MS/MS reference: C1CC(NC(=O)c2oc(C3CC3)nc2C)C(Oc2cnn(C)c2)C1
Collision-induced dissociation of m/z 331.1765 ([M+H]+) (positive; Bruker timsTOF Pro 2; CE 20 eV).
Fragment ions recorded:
99.056:33[C4H7N2O+] 122.060:107[C7H8NO+] 124.076:78[C7H10NO+] 150.055:999[C8H8NO2+] 165.103:22[C9H13N2O+] 167.082:109[C8H11N2O2+] 208.109:32[C10H14N3O2+] 233.129:475[C13H17N2O2+] 331.177:828[C17H23N4O3+]
